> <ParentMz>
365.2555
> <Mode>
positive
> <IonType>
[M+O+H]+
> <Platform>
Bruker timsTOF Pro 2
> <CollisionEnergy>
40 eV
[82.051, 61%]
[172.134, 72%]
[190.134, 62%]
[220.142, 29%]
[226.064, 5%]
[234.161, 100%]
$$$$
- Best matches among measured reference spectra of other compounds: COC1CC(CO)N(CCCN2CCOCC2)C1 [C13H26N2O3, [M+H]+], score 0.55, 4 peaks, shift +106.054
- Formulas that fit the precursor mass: C16H33FN4O3 (-1.0 ppm), C19H32N4O2 (+2.2 ppm), C18H37ClN2O2 (-3.0 ppm), C17H31F3N4 (+9.3 ppm), C15H28N10 (+10.0 ppm); 15 CHNOPSFCl formulas within 10 ppm
- Molecular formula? C19H32N4O2
- Label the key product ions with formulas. 234.161 C13H20N3O+; 220.142 C12H18N3O+; 190.134 C11H16N3+; 172.134 C9H18NO2+; 82.051 C4H6N2+
- Loss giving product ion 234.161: C6H13NO2
- Annotated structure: Cc1ccncc1N1CCN(CC(O)CN2CC(C)OC(C)C2)CC1
